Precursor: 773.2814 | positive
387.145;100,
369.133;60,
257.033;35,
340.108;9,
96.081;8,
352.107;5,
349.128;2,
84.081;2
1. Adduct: [2M+H]+
2. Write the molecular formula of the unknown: C17H18F4N4O2
3. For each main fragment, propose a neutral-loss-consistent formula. 369.133 C17H17F4N4O+, 352.107 C17H14F4N3O+, 257.033 C11H5F4N2O+, 96.081 C6H10N+
4. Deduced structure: NCC1(O)CCN(C(=O)c2cnn(-c3ccccc3F)c2C(F)(F)F)CC1
5. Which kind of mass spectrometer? Bruker timsTOF Pro 2
6. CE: stepped 20/40/60 eV
7. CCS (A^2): 265.8
